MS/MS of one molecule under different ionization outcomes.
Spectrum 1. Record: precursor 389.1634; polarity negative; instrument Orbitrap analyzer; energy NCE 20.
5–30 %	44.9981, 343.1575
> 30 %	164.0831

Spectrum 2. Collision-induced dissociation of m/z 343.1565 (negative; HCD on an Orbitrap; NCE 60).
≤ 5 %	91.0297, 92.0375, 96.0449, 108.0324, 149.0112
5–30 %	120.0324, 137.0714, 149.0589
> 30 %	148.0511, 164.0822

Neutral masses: 344.1652 from 389.1634 as [M+HCOO]-, 344.1638 from 343.1565 as [M-H]-.
Question: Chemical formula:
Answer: C18H21FN4O2
Question: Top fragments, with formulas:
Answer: from the [M-H]- precursor, 164.0822 C8H10N3O-, 149.0589 C7H7N3O-, 148.0511 C7H6N3O-, 137.0714 C7H9N2O-, 120.0324 C6H4N2O-
Question: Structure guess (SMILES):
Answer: Cc1cc(F)ccc1C(C)NC(=O)Nc1ccc(C(=O)N(C)C)cn1
Question: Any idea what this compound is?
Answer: 6-({[(1R)-1-(4-fluoro-2-methylphenyl)ethyl]carbamoyl}amino)-N,N-dimethylpyridine-3-carboxamide
